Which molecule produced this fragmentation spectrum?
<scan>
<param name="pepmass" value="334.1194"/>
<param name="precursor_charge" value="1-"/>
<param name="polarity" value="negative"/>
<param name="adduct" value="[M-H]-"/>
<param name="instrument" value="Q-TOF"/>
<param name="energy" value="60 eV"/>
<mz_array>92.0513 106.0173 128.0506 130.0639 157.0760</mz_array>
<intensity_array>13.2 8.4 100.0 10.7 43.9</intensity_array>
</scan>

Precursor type [M-H]-; M(neutral) = 334.1194 + 1.0073 = 335.1267 Da.
10 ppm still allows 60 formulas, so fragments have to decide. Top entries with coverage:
C9H15F2N9O3 +0.3 ppm, 100%
C19H17N3O3 -0.9 ppm, 100%
C13H18N7O2P +2.1 ppm, 100%
C14H17F4N3O2 +2.9 ppm, 100%
Coverage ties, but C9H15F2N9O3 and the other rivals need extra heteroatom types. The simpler C19H17N3O3 is right (-0.9 ppm; RDBE 13).
Main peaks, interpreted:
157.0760 C10H9N2-, loss of C9H7NO3
128.0506 C9H6N-, loss of C10H10N2O3
106.0173 C5H2N2O-, loss of C14H14NO2
Bond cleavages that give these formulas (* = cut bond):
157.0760 *Cc1cnn(-c2ccccc2)c1
106.0173 *C(=O)Cc1cnn(*)c1
Hence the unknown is n1cc(CC(=O)NCc2cccc(C(=O)O)c2)cn1-c1ccccc1, corresponding to C19H17N3O3.
Isomers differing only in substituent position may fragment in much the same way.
